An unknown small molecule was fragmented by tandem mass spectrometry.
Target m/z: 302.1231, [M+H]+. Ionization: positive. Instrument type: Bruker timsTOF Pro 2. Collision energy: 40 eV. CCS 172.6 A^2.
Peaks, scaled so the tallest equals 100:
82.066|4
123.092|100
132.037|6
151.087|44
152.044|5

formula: C12H14F3N5O
smiles: Cc1nn(C)c(C)c1CC(=O)Nc1cc(C(F)(F)F)n[nH]1
